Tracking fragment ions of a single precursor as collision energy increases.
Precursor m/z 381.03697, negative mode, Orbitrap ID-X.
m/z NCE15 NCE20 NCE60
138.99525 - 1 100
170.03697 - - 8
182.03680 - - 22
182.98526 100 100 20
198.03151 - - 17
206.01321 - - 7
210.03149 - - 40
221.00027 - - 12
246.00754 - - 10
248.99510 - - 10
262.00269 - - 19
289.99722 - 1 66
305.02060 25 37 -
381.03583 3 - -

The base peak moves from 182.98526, C8H4ClO3-, at the lowest energy to 138.99525, C7H4ClO-, at the highest.
Q: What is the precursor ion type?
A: [M-H]-
Q: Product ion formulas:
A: 289.99722 C14H7ClO5-, 262.00269 C13H7ClO4-, 246.00754 C13H7ClO3-, 182.98526 C8H4ClO3-, 138.99525 C7H4ClO-
Q: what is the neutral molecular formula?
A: C17H15ClO8
Q: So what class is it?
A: Benzenoids > Benzene and substituted derivatives > Diphenylethers
Q: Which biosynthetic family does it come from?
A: Polyketides / Diphenyl ethers (DPEs) / Fungal DPEs
Q: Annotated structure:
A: COC(=O)c1cc(O)cc(OC)c1Oc1cc(C)c(Cl)c(O)c1C(=O)O
Q: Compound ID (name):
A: Isodihydromaldoxin
Q: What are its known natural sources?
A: Aspergillus flavipes
